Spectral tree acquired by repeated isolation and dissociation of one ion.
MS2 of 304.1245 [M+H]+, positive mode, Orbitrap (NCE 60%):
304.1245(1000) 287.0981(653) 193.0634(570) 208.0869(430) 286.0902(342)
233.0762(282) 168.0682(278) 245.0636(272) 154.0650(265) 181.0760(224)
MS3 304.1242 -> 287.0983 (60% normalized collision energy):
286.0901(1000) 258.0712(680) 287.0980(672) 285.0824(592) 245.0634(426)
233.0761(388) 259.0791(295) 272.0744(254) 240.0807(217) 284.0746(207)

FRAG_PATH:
C19H15FN3+ -(H3N)-> C19H12FN2+
formula	C19H14FN3
smiles	Cc1ccc(-c2cc(-c3ccc(F)cc3)nc(N)c2C#N)cc1
